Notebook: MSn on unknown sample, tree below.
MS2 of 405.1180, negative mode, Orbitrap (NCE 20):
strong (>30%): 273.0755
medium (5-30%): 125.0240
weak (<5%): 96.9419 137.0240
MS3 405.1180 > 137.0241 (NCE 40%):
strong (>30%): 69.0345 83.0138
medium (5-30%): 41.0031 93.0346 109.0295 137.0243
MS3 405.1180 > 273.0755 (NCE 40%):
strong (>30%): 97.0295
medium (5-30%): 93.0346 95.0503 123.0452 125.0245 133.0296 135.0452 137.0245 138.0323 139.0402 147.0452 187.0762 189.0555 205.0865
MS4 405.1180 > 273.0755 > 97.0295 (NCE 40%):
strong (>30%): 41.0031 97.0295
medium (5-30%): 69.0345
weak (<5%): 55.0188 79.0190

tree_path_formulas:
C20H21O9- -(C13H16O6)-> C7H5O3-
C20H21O9- -(C5H8O4)-> C15H13O5- -(C10H8O3)-> C5H5O2-
Q: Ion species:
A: [M-H]-
Q: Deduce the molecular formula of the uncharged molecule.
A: C20H22O9
Q: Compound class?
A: Flavonoid glycosides
Q: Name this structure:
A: 3,5-Dihydroxy-2-(4-hydroxyphenyl)-3,4-dihydro-2H-chromen-7-yl pentofuranoside
Q: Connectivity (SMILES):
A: OCC1OC(Oc2cc(O)c3c(c2)OC(c2ccc(O)cc2)C(O)C3)C(O)C1O
